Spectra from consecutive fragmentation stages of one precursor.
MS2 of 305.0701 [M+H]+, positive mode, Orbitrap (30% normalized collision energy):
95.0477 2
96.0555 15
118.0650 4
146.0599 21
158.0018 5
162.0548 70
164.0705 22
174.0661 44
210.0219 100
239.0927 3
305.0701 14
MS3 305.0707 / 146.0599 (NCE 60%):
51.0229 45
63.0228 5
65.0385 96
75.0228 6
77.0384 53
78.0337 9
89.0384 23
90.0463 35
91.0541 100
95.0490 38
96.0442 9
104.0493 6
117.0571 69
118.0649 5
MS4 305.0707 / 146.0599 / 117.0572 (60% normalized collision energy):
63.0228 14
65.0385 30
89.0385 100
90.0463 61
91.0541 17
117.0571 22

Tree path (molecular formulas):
C13H13N4O3S+, minus C4H5N3O2S gives C9H8NO+, minus CHO gives C8H7N+
Assigned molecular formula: C13H12N4O3S. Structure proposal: n1cccc(NS(=O)(=O)c2ccc3c(c2)CCC(=O)N3)n1.
